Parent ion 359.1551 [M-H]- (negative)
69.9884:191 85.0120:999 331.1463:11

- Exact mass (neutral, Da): 360.1620
- Elemental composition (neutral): C18H24N4O2S
- Structural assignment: CCc1nnsc1C(=O)NCC(c1ccc(OC)cc1)N1CCCC1
- Instrument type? Bruker timsTOF Pro 2
- Which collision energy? stepped 20/40/60 eV
- Collision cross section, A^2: 192.5
